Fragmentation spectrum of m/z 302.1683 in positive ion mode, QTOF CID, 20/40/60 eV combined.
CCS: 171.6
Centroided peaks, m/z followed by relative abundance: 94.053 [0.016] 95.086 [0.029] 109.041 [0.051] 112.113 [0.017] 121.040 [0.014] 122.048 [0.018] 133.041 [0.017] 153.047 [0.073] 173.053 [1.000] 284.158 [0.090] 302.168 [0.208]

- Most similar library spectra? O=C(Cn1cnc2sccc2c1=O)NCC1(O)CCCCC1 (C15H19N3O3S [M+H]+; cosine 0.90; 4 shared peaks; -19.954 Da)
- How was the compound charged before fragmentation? [M+H]+
- Which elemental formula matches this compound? C14H21F2N3O2
- Structure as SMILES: Cc1nn(CC(F)F)cc1C(=O)NCC1CCC(C)(C)O1
- So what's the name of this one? 1-(2,2-difluoroethyl)-N-[(5,5-dimethyloxolan-2-yl)methyl]-3-methyl-1H-pyrazole-4-carboxamide
